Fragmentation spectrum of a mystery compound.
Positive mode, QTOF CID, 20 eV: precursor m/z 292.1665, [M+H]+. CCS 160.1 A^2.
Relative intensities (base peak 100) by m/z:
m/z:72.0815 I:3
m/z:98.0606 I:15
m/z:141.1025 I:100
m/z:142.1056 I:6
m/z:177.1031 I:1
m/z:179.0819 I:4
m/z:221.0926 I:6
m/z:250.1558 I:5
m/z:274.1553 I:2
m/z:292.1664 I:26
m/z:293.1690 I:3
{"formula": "C15H21N3O3", "name": "N-[2-(3-acetamidophenoxy)ethyl]pyrrolidine-1-carboxamide", "smiles": "CC(=O)Nc1cccc(OCCNC(=O)N2CCCC2)c1"}
